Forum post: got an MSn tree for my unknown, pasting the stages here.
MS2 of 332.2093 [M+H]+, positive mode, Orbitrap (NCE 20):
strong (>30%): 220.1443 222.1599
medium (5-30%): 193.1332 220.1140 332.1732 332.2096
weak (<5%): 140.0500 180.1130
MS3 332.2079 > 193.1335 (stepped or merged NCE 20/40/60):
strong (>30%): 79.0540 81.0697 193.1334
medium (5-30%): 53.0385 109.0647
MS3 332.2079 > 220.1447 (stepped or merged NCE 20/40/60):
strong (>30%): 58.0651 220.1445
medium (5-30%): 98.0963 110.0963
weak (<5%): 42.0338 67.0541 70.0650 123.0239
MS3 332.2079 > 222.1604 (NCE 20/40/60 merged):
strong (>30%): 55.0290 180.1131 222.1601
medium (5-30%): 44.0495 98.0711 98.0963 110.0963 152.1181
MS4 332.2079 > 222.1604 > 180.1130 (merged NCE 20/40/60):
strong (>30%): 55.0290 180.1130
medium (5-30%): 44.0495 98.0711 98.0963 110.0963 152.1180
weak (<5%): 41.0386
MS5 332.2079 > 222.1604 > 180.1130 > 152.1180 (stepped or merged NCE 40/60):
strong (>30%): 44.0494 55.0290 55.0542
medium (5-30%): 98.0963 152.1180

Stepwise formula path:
C17H26N5O2+ -(C6H9N3O)-> C11H17N2O+
C17H26N5O2+ -(C5H8N2O)-> C12H18N3O+
C17H26N5O2+ -(C5H6N2O)-> C12H20N3O+ -(C3H6)-> C9H14N3O+ -(CO)-> C8H14N3+
Which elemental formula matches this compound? C17H25N5O2. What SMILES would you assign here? Cc1cnc(OCC2CCCN(Cc3nc(C(C)C)no3)C2)nc1.
